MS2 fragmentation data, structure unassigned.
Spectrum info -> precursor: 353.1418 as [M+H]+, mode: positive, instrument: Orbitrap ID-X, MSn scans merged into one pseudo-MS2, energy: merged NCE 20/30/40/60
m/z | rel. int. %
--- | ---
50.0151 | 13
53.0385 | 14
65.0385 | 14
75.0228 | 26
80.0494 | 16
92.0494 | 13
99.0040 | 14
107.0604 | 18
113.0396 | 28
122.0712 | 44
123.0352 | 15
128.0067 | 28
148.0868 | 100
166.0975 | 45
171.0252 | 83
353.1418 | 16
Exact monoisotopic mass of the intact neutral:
352.1347
Assign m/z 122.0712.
C6H8N3+
Top-ranked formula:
C16H18F2N4O3
Give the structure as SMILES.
COc1ccc(F)c(C(=O)NCC2CCC(c3n[nH]c(C)n3)O2)c1F
